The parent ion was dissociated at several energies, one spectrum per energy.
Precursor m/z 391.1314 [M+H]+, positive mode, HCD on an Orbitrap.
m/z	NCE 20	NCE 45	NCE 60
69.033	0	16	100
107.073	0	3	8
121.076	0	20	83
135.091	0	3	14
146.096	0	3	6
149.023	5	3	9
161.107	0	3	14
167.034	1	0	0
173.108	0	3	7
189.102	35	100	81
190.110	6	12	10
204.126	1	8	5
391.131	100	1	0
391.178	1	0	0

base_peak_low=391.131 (C19H23N2O5S+); base_peak_high=69.033 (C4H5O+)
FRAGMENTS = 190.110 C11H14N2O+; 189.102 C11H13N2O+; 161.107 C10H13N2+; 135.091 C8H11N2+; 121.076 C7H9N2+; 69.033 C4H5O+
FORMULA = C19H22N2O5S
SMILES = N(c1ccc(N2CCCC2=O)c(C)c1)S(=O)(=O)c1ccc(OC)c(OC)c1
